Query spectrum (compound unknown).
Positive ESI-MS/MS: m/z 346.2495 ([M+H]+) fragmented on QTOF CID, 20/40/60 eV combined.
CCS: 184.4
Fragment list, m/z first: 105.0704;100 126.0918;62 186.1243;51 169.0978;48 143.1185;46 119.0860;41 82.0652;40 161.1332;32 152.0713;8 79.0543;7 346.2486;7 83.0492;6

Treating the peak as [M+H]+ leaves a neutral of 346.2495 - 1.0073 = 345.2422 Da.
Within 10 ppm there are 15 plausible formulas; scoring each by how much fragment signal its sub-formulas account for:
C17H32FN3O3 -1.6 ppm, 59%
C20H31N3O2 +1.7 ppm, 100%
C13H28FN9O +6.2 ppm, 76%
The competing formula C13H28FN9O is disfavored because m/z 152.0713, explained by C20H31N3O2 as C8H10NO2+, is not a subformula ion of it.
C20H31N3O2 (+1.7 ppm, RDBE 7) gives the best fit to the product ions.
How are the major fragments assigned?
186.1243 C8H16N3O2+, loss of C12H16
169.0978 C8H13N2O2+, loss of C12H19N
161.1332 C12H17+, loss of C8H15N3O2
143.1185 C7H15N2O+, loss of C13H17NO
126.0918 C7H12NO+, loss of C13H20N2O
105.0704 C8H9+, loss of C12H23N3O2
82.0652 C5H8N+, loss of C15H24N2O2
Which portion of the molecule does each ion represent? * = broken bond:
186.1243 *NC(=O)N1CCC(CC(N)=O)CC1
169.0978 *C(=O)N1CCC(CC(N)=O)CC1
161.1332 *C(c1ccccc1C)C(C)(C)C
143.1185 *N1CCC(CC(N)=O)CC1
Pretty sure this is Cc1ccccc1C(NC(=O)N1CCC(CC(N)=O)CC1)C(C)(C)C - formula checks out as C20H31N3O2.
